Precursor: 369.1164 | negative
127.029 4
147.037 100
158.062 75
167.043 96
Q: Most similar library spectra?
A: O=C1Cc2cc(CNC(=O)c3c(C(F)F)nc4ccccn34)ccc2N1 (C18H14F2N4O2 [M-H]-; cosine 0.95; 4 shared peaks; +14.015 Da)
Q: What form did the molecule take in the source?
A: [M-H]-
Q: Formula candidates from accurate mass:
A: C14H17ClF2N8 (+1.1 ppm), C19H16F2N4O2 (-1.2 ppm), C21H20ClFN2O (-3.1 ppm), C9H23ClF3N6O2P (-6.5 ppm); 115 CHNOPSFCl formulas within 10 ppm
Q: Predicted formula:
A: C19H16F2N4O2
Q: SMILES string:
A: CC(NC(=O)c1c(C(F)F)nc2ccccn12)c1ccc2c(c1)CC(=O)N2
Q: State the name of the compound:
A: 2-(difluoromethyl)-N-[1-(2-oxo-2,3-dihydro-1H-indol-5-yl)ethyl]imidazo[1,2-a]pyridine-3-carboxamide
Q: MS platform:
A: Bruker timsTOF Pro 2
Q: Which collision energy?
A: 40 eV
Q: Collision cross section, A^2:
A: 190.3
